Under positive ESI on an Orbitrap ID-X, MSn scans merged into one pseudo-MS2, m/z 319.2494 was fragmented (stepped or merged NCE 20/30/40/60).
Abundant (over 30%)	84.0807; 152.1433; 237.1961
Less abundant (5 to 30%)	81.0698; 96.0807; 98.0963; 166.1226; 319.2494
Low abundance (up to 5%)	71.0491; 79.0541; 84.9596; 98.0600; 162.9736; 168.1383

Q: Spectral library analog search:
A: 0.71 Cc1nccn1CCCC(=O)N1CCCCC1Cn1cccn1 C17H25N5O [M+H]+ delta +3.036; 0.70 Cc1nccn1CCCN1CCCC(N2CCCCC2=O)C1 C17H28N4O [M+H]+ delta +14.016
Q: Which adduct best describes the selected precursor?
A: [M+H]+
Q: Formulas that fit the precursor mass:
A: C18H30N4O (+0.5 ppm), C18H38S2 (+2.0 ppm), C15H31FN4O2 (-3.1 ppm), C16H35N2O2P (-4.7 ppm); 5 CHNOPSFCl formulas within 5 ppm
Q: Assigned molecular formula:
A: C18H30N4O
Q: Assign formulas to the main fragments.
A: 237.1961 C14H25N2O+; 152.1433 C10H18N+; 84.0807 C5H10N+
Q: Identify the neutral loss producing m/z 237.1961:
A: C4H6N2
Q: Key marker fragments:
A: 84.0807 = tetrahydropyridinium (piperidine type)
Q: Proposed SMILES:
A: Cc1nccn1CCCC(=O)N1CCC(CN2CCCC2)CC1
